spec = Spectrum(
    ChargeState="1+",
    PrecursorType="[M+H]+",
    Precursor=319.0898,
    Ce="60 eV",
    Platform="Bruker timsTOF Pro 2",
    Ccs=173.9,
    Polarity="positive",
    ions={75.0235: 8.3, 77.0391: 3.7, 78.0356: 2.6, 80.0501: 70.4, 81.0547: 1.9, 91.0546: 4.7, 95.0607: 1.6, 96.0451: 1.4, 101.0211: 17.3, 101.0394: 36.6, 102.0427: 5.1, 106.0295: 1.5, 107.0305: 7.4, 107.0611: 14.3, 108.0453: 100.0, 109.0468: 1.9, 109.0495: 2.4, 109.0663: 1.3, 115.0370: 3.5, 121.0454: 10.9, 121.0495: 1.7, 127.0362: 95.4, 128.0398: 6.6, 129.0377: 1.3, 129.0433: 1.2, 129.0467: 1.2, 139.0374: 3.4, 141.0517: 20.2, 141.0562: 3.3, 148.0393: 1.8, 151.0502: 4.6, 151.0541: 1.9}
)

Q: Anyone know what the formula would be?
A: C16H12F2N2O3
Q: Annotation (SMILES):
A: O=C(CCc1ccc(F)c(F)c1)Nc1ccc2oc(=O)[nH]c2c1
